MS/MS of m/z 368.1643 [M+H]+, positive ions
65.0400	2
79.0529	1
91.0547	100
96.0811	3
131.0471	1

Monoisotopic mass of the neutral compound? 367.1566. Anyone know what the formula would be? C17H25N3O4S. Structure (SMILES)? C(=O)(NC(C)C(=O)N1CCCC1CS(=O)(=O)NC)c1cccc(C)c1. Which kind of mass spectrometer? Bruker timsTOF Pro 2. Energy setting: 60 eV. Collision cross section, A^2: 193.9.
